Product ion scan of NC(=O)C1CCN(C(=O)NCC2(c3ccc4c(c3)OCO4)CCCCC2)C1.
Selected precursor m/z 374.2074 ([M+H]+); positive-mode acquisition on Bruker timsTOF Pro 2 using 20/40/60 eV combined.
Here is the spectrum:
86.0601 23
98.0602 81
115.0868 100
124.0397 17
135.0444 68
141.0662 39
158.0928 32
374.2076 96
Collision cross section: 185.5
